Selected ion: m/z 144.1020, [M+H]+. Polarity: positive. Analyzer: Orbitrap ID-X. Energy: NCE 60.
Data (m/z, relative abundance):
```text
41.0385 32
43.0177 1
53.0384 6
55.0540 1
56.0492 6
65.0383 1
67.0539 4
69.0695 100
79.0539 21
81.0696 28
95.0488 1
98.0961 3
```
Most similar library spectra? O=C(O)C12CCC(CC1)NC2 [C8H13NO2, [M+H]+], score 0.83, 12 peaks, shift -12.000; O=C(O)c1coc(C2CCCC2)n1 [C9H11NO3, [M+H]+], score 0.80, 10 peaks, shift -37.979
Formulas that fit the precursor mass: C7H13NO2 (+0.7 ppm)
Chemical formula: C7H13NO2
Q: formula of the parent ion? C7H14NO2+
Exercise: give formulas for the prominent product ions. 81.0696 C6H9+; 79.0539 C6H7+; 69.0695 C5H9+; 67.0539 C5H7+; 56.0492 C3H6N+; 53.0384 C4H5+; 41.0385 C3H5+
Identify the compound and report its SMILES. NCC1(C(=O)O)CCCC1
